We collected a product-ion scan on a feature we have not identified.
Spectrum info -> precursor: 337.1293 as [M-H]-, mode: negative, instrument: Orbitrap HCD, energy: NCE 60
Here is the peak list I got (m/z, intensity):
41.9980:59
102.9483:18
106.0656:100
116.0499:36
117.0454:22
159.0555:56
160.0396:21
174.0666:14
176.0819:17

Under [M-H]-, neutral M equals 337.1293 + 1.0073 = 338.1366 Da.
The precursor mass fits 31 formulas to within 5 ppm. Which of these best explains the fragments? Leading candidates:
C11H15FN10O2 +0.7 ppm, 95%
C12H19N8O2P -0.8 ppm, 95%
C13H19ClN8O -1.4 ppm, 95%
C18H18N4O3 -3.9 ppm, 95%
C14H14N10O +4.1 ppm, 89%
Tied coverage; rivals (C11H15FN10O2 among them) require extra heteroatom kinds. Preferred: C18H18N4O3, -3.9 ppm, RDBE 12.
Formulas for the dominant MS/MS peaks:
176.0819 C9H10N3O-, loss of C9H7NO2
174.0666 C9H8N3O-, loss of C9H9NO2
160.0396 C9H6NO2-, loss of C9H11N3O
159.0555 C9H7N2O-, loss of C9H10N2O2
117.0454 C7H5N2-, loss of C11H12N2O3
116.0499 C8H6N-, loss of C10H11N3O3
106.0656 C7H8N-, loss of C11H9N3O3
41.9980 CNO-, loss of C17H17N3O2; cyanate
Formula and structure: C18H18N4O3; CC(=O)Nc1ccc(C=NNC(=O)CNC(=O)c2ccccc2)cc1
